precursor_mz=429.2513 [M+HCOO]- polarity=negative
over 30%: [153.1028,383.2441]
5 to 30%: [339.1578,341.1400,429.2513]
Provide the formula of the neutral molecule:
C22H32N4O2
Key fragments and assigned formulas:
383.2441 C22H31N4O2-; 153.1028 C8H13N2O-
Substructure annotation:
lactam; tertiary amine; urea; benzene ring; piperazine
Tentative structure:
CCC(CNC(=O)N1CC(=O)NC2CCCCC21)N1CCc2ccccc2C1
MS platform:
Bruker timsTOF Pro 2
Energy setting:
stepped 20/40/60 eV
CCS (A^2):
204.0
